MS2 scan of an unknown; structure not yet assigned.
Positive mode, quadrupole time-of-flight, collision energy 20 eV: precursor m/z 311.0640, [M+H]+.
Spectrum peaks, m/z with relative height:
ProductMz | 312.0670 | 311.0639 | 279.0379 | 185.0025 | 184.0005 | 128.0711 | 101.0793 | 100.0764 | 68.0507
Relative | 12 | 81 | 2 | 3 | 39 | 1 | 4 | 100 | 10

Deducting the [M+H]+ adduct from the precursor gives 311.0640 - 1.0073 = 310.0567 Da.
81 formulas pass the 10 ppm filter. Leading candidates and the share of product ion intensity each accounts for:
C9H15N2O8P +0.4 ppm, 91%
C14H9F3N2O3 +0.6 ppm, 91%
C12H14N4O2S2 +2.9 ppm, 91%
C10H11N6O4P -3.9 ppm, 91%
Although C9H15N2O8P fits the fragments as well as C12H14N4O2S2 does, the formula is C12H14N4O2S2 (+2.9 ppm, RDBE 8).
Taking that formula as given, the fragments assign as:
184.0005 C6H6N3S2+, loss of C6H9NO2
100.0764 C5H10NO+, loss of C7H5N3OS2
68.0507 C4H6N+, loss of C8H9N3O2S2
Fragmentation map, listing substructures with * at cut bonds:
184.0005 *Nc1nc(-c2cccs2)ns1
100.0764 *C1CC(OC)CN1
68.0507 *C1CNC(*)C1
Output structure COC1CNC(C(=O)Nc2nc(-c3cccs3)ns2)C1, formula C12H14N4O2S2.
